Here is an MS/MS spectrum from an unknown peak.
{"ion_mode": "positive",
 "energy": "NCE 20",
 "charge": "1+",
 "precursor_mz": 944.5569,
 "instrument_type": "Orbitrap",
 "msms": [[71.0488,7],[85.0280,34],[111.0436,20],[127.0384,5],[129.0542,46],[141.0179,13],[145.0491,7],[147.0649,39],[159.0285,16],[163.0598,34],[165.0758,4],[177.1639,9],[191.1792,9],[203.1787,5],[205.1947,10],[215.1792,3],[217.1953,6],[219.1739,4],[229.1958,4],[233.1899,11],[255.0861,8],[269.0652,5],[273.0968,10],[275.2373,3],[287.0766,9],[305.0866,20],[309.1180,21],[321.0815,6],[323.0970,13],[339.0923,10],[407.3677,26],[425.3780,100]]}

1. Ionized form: [M+NH4]+
2. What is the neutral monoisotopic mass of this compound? 926.5239
3. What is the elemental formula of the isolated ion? C48H82NO17+
4. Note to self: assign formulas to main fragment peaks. 425.3780 C30H49O+; 163.0598 C6H11O5+; 147.0649 C6H11O4+; 129.0542 C6H9O3+; 85.0280 C4H5O2+
5. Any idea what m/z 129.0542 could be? C6H9O3+
6. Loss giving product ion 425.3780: C18H33NO16
7. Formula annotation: C48H78O17
8. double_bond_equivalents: 10
9. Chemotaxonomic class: Prenol lipids / Terpene glycosides
10. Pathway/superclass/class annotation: Terpenoids; Triterpenoids
11. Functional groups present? carboxylic acid; alcohol; glycoside
12. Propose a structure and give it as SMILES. CC1OC(OC2C(OC3C(OC4CCC5(C)C(CCC6(C)C5CC=C5C7CC(C)(C)CC(O)C7(C)CCC56C)C4(C)C)OC(C(=O)O)C(O)C3O)OC(CO)C(O)C2O)C(O)C(O)C1O
